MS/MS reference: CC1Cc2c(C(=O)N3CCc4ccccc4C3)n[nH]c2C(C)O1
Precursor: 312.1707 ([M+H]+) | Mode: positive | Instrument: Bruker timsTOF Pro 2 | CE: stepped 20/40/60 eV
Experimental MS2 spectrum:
312.1720 90
179.0821 100
135.0558 33
134.0965 14
105.0701 3
